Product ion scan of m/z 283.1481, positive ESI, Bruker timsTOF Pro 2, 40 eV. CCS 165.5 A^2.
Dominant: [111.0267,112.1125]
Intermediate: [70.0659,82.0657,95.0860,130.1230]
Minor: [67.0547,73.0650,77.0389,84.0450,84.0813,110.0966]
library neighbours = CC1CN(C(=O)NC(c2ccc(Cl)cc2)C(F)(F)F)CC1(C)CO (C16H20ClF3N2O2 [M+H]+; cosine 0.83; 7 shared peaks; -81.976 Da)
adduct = [M+H]+
neutral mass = 282.1402
formula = C14H22N2O2S
name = 2,2,6-trimethyl-N-[2-(thiophen-3-yl)ethyl]morpholine-4-carboxamide
smiles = CC1CN(C(=O)NCCc2ccsc2)CC(C)(C)O1
